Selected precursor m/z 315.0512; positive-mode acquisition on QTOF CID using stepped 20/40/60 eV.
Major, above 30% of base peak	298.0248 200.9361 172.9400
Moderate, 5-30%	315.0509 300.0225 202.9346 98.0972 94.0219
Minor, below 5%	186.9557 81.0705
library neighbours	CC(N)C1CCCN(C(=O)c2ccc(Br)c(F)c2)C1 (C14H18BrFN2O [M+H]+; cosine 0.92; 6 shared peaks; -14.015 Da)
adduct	[M+H]+
formula	C13H16BrFN2O
name	1-[1-(2-bromo-4-fluorobenzoyl)piperidin-2-yl]methanamine
smiles	NCC1CCCCN1C(=O)c1ccc(F)cc1Br
